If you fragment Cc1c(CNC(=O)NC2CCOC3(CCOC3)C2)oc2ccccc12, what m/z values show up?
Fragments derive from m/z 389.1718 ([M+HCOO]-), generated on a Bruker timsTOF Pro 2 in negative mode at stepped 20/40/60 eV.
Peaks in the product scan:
133.0657 ... 68%; 160.0770 ... 89%; 186.0558 ... 5%; 343.1669 ... 100%; 389.1734 ... 22%
CCS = 198.9
